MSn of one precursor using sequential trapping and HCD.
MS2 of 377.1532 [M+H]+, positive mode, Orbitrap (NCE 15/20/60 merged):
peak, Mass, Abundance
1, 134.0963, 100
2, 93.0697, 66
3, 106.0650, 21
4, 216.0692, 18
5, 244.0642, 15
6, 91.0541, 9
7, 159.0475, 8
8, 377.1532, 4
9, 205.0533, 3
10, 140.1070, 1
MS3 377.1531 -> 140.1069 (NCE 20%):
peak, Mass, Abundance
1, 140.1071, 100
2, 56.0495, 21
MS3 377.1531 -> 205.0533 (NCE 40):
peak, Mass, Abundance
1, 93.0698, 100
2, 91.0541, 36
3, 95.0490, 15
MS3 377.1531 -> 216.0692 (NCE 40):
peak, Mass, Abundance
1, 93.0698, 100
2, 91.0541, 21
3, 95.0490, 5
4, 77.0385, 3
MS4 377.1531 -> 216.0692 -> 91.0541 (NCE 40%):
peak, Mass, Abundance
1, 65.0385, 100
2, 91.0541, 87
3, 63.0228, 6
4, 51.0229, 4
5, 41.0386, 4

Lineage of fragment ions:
C19H25N2O4S+ -(C11H11NO3S)-> C8H14NO+
C19H25N2O4S+ -(C10H11NO)-> C9H14NO3S+ -(C2H7NO3S)-> C7H7+
Q: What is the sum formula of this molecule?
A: C19H24N2O4S
Q: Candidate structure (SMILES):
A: C1Cc2ccccc2N(C(=O)CNC(=O)C2CC23CCS(=O)(=O)CC3)C1
